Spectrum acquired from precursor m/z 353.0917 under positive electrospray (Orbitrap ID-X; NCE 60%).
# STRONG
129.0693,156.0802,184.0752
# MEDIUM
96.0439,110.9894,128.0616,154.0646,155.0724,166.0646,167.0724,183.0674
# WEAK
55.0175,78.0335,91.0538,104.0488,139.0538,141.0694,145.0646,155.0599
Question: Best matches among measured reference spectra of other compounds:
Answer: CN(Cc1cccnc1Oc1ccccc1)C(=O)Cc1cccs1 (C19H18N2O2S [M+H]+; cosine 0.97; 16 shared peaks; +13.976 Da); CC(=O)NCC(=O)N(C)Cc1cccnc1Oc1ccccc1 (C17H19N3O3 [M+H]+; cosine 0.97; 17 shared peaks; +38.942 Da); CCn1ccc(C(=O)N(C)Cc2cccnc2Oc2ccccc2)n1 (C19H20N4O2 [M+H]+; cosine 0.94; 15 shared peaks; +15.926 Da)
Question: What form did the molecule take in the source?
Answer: [M+Na]+
Question: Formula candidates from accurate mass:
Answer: C18H19O4P (+1.2 ppm), C17H18N2O3S (-4.0 ppm), C8H20FN6O3PS (-4.4 ppm); 38 CHNOPSFCl formulas within 5 ppm
Question: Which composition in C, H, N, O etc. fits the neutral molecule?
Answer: C17H18N2O3S
Question: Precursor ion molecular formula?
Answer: C17H18N2NaO3S+
Question: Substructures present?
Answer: benzene ring, pyrazole
Question: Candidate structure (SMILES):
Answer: CCCCOc1ccc2cc(S(=O)(=O)n3cccn3)ccc2c1
